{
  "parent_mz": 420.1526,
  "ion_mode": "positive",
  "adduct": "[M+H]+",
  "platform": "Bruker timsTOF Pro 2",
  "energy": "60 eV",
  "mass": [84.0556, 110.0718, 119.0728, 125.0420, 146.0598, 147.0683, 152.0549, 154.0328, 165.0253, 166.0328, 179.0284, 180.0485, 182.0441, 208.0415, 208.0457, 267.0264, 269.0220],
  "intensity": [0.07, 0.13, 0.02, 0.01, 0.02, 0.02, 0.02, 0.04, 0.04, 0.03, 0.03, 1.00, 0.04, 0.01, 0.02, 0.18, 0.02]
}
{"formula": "C19H25N5O2S2", "smiles": "CCn1c(SC(C)C(=O)Nc2ccnn2C(C)C)nc2sc(C)c(C)c2c1=O"}
